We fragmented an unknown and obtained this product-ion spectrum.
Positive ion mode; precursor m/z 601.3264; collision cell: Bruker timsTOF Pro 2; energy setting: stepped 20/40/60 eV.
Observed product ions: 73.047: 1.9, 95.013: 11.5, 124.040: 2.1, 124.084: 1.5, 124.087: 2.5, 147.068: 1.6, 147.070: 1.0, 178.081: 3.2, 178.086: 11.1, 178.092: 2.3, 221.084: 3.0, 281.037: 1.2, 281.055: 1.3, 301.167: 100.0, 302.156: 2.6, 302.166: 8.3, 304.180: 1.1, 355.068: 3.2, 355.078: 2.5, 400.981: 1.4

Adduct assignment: [2M+H]+. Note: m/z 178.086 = C10H12NO2+. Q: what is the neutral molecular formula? C16H20N4O2. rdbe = 9. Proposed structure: Cc1ccc(N(C)C2CCN(C(=O)c3ccoc3)CC2)nn1.
